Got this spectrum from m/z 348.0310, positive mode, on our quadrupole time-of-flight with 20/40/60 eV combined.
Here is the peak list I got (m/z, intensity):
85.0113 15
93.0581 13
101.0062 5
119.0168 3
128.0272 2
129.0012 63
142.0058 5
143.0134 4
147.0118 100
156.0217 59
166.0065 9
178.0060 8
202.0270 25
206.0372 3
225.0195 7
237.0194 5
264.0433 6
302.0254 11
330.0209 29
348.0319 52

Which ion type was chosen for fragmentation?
[M+H]+
MolecularFormula:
C13H14ClNO6S
Write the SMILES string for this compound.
O=C(O)COc1ccc(NC(=O)C2CCS(=O)(=O)C2)cc1Cl
Exam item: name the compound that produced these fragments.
2-[2-chloro-4-(1,1-dioxo-1lambda6-thiolane-3-amido)phenoxy]acetic acid
